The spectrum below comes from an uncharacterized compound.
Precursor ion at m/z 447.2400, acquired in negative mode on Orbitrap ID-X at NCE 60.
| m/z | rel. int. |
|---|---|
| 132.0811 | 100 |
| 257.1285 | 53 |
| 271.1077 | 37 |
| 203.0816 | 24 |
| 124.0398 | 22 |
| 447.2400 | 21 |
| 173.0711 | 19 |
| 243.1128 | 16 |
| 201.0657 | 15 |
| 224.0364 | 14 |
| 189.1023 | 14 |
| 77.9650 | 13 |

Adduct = [M-H]-
Neutral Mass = 448.2474
Precursor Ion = C26H31N4O3-
Fragments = 271.1077 C15H15N2O3-, 257.1285 C15H17N2O2-, 243.1128 C14H15N2O2-, 203.0816 C11H11N2O2-, 201.0657 C11H9N2O2-, 173.0711 C10H9N2O-, 132.0811 C9H10N-, 124.0398 C6H6NO2-
Formula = C26H32N4O3
Rdbe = 13
Groups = amide, lactam, aniline nitrogen, benzene ring, piperazine
Smiles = Cc1cccc(N2CCN(C(=O)C3CC(=O)N(c4cccc(NC(=O)C(C)C)c4)C3)CC2)c1
Name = 2-METHYL-N-(3-{4-[4-(3-METHYLPHENYL)PIPERAZINE-1-CARBONYL]-2-OXOPYRROLIDIN-1-YL}PHENYL)PROPANAMIDE
